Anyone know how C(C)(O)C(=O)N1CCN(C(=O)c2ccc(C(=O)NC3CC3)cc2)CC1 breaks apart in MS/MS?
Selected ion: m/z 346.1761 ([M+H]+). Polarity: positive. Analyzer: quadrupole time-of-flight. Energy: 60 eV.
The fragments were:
LESS ABUNDANT, 5–30 %: 76.0310 103.0184 115.0547 117.0579 132.0213 145.0525 160.0761. ABUNDANT, > 30 %: 104.0259.
CCS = 210.7
